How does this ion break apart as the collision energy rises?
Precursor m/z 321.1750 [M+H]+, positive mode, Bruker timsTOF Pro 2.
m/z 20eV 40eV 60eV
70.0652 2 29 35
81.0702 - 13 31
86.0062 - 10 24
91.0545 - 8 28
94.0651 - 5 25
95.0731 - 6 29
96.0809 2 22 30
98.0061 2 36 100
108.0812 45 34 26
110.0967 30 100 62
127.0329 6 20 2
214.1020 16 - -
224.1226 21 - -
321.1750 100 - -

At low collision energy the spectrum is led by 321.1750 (C16H25N4OS+); at high energy, 98.0061 (C4H4NS+) takes over.
{"fragments": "224.1226 C11H18N3S+; 127.0329 C5H7N2S+; 110.0967 C7H12N+; 108.0812 C7H10N+; 98.0061 C4H4NS+; 96.0809 C6H10N+; 95.0731 C6H9N+; 94.0651 C6H8N+", "formula": "C16H24N4OS", "smiles": "O=C(CNC1CC1)N(Cc1nccs1)C1CC12CCNCC2"}
